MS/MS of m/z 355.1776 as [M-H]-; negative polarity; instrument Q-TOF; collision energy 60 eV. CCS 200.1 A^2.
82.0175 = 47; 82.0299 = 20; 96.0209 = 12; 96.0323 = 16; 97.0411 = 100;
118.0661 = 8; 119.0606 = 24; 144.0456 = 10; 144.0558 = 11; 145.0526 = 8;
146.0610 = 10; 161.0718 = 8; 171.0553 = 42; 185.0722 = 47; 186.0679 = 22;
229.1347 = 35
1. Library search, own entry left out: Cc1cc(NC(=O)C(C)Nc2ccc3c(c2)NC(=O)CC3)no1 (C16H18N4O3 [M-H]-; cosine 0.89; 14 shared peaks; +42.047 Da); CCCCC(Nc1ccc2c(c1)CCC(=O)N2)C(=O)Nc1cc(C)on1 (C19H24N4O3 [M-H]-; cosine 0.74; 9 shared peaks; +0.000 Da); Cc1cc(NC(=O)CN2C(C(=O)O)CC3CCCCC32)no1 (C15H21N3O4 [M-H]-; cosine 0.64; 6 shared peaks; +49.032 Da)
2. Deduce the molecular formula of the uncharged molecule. C19H24N4O3
3. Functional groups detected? amide; lactam; aniline nitrogen; benzene ring
4. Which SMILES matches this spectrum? CCCCC(Nc1ccc2c(c1)NC(=O)CC2)C(=O)Nc1cc(C)on1
